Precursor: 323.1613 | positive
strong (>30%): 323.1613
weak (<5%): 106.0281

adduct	[M+H]+
neutral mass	322.1542
formula	C17H18N6O
precursor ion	C17H19N6O+
smiles	Cc1cccc2nnc(N3CCN(C(=O)c4cccnc4)CC3)n12
name	1-{5-METHYL-[1,2,4]TRIAZOLO[4,3-A]PYRIDIN-3-YL}-4-(PYRIDINE-3-CARBONYL)PIPERAZINE
instrument	Orbitrap ID-X
collision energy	20% (normalized)
